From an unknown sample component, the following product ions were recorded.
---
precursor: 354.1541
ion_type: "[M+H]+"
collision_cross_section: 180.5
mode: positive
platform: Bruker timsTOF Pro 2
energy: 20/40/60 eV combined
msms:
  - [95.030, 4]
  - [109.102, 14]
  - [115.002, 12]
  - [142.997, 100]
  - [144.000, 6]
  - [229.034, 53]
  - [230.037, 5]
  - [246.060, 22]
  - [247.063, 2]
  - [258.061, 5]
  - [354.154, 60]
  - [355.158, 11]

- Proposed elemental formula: C18H24FNO3S
- Substructures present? amide; benzene ring; aryl fluoride
- Suggested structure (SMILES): CC(CS(=O)(=O)c1ccc(F)cc1)C(=O)NCCC1=CCCCC1
